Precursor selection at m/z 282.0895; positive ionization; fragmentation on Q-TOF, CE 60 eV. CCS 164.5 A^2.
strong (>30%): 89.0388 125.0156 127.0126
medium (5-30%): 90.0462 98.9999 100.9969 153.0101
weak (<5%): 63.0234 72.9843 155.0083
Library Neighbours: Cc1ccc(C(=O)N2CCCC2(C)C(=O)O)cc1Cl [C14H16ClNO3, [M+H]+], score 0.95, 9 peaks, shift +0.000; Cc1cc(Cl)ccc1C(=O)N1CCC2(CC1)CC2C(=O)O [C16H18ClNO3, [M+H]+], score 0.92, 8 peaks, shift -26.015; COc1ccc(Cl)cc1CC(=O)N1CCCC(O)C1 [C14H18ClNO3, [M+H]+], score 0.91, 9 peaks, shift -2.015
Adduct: [M+H]+
Candidate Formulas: C14H16ClNO3 (+1.3 ppm), C10H14F3N3OS (+4.5 ppm), C13H13F2N3S (+8.5 ppm), C7H10F3N7O2 (-9.2 ppm); 31 CHNOPSFCl formulas within 10 ppm
Formula: C14H16ClNO3
Fragments: 125.0156 C7H6Cl+, 90.0462 C7H6+, 89.0388 C7H5+
Diagnostic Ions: 125.0156 = chlorobenzyl
Groups: carboxylic acid, amide, benzene ring, pyrrolidine, aryl chloride
Smiles: Cc1cc(Cl)cc(C(=O)N2CCC(C)(C(=O)O)C2)c1
